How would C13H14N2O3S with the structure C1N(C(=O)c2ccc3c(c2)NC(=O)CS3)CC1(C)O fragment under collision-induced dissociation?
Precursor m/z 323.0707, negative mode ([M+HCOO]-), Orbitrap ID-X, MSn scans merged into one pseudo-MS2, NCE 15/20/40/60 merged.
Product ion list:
41.998 37 CNO-
44.998 7
57.034 8 C3H5O-
135.015 5 C7H5NS-
158.025 5 C9H4NO2-
164.018 12 C8H6NOS-
173.048 9
178.033 11 C9H8NOS-
186.043 13
191.028 11 C9H7N2OS-
205.020 6 C10H7NO2S-
206.028 32 C10H8NO2S-
219.023 15 C10H7N2O2S-
220.031 15 C10H8N2O2S-
249.070 5 C12H13N2O2S-
259.055 6 C13H11N2O2S-
261.034 9 C12H9N2O3S-
262.042 18 C12H10N2O3S-
275.050 12
277.065 100 C13H13N2O3S-
